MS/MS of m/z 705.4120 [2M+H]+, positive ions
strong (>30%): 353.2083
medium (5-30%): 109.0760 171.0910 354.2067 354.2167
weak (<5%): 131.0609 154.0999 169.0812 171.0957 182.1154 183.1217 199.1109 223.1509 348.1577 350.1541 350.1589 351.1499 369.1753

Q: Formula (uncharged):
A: C19H24N6O
Q: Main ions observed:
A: 353.2083 C19H25N6O+; 171.0910 C11H11N2+; 109.0760 C6H9N2+
Q: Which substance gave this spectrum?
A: 4-[3-({[2-(dimethylamino)-6-oxo-1,6-dihydropyrimidin-4-yl]methyl}(methyl)amino)pyrrolidin-1-yl]benzonitrile
Q: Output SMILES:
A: CN(C)c1nc(CN(C)C2CCN(c3ccc(C#N)cc3)C2)cc(=O)[nH]1
Q: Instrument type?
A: Bruker timsTOF Pro 2
Q: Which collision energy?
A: 20/40/60 eV combined
Q: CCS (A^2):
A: 254.5
